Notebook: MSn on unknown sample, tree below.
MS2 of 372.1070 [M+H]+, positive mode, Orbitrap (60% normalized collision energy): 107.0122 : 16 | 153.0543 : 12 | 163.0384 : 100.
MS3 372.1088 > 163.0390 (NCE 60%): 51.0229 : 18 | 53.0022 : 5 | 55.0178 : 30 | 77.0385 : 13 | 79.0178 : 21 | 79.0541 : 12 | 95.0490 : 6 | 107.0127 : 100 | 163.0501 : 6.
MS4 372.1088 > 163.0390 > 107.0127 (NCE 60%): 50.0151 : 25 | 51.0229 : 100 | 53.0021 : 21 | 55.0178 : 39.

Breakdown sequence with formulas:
C19H18NO7+ -(C10H11NO4)-> C9H7O3+ -(C3H4O)-> C6H3O2+
Formula	C19H17NO7
Class	Anilides
Smiles	COC(=O)c1ccc(C(=O)OC)c(NC(=O)c2ccc3c(c2)OCCO3)c1
